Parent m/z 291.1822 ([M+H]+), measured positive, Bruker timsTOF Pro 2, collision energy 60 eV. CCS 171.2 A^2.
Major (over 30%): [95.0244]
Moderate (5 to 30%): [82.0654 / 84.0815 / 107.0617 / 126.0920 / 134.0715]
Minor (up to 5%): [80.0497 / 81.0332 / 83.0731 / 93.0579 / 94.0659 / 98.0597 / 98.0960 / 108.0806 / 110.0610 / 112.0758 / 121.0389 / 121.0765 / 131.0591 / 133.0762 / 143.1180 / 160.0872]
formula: C15H22N4O2
smiles: CN1CCC(CNC(=O)c2ccnn2C2CCC2)CC1=O
